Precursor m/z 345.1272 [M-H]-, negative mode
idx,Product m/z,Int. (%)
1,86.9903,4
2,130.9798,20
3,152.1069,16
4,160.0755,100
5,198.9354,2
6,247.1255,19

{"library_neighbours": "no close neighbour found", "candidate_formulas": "C14H26F3O2PS (+0.4 ppm), C18H22N2O3S (-1.8 ppm), C13H22F4N2O2S (+1.9 ppm), C11H25ClFN4O3P (+2.3 ppm), C12H28Cl2N4OS (-4.7 ppm); 40 CHNOPSFCl formulas within 5 ppm", "formula": "C18H22N2O3S", "groups": "carboxylic acid; lactam; thioether; benzene ring", "smiles": "Cc1ccc(N=C2SC(CC(=O)O)C(=O)N2C2CCCCC2)cc1", "instrument": "Orbitrap ID-X", "collision_energy": "NCE 20"}
